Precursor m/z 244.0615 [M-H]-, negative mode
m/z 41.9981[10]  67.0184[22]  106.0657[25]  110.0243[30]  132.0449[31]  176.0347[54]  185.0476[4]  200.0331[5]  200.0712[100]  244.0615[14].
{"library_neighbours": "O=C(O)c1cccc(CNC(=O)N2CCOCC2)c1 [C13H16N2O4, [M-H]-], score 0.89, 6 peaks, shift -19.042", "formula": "C13H11NO4", "fragments": "200.0712 C12H10NO2-; 185.0476 C11H7NO2-; 176.0347 C9H6NO3-; 132.0449 C8H6NO-; 110.0243 C5H4NO2-; 106.0657 C7H8N-; 67.0184 C4H3O-; 41.9981 CNO-", "smiles": "Cc1ccc(C(=O)O)cc1NC(=O)c1ccco1", "instrument": "Orbitrap ID-X", "collision_energy": "30% (normalized)"}
